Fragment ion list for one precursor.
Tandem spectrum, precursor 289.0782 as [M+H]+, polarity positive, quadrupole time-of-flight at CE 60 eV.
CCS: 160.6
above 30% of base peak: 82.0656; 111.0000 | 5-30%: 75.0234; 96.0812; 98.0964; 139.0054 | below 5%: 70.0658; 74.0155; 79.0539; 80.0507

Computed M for [M+H]+: 289.0782 - 1.0073 = 288.0709
Within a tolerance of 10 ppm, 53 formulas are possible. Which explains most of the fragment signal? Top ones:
C10H11ClF2N6 +2.6 ppm, 100%
C12H17ClN2O2S +3.5 ppm, 100%
C11H17N2O3PS +4.1 ppm, 100%
C10H13FN4O3S +5.8 ppm, 100%
Fragment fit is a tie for C12H17ClN2O2S and C10H11ClF2N6. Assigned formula C12H17ClN2O2S (+3.5 ppm, RDBE 5).
Can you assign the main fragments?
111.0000 C6H4Cl+, loss of C6H14N2O2S
98.0964 C6H12N+, loss of C6H6ClNO2S
96.0812 C6H10N+, loss of C6H8ClNO2S
82.0656 C5H8N+, loss of C7H10ClNO2S
75.0234 C6H3+, loss of C6H15ClN2O2S
74.0155 C6H2+, loss of C6H16ClN2O2S
The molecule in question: 2-chloro-N-[(piperidin-3-yl)methyl]benzene-1-sulfonamide (C12H17ClN2O2S), SMILES O=S(=O)(NCC1CCCNC1)c1ccccc1Cl.
